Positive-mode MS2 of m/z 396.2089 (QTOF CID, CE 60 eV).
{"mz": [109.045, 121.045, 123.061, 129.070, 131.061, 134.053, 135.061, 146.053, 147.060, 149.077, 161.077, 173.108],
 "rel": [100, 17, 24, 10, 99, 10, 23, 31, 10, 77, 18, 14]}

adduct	[M+H]+
formula	C23H26FN3O2
smiles	CC(C)n1c(CNC(=O)C2(c3cccc(F)c3)CCOCC2)nc2ccccc21
